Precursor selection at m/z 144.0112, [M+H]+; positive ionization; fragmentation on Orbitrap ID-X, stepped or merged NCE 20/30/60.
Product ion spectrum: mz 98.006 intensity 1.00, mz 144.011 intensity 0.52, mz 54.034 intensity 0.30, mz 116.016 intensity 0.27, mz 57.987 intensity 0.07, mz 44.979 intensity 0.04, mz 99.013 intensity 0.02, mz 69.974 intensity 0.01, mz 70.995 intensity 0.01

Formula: C5H5NO2S. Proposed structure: O=C(O)Cc1nccs1.
